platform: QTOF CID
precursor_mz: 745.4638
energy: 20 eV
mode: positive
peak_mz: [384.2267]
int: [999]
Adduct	[2M+Na]+
Formula	C20H31N3O3
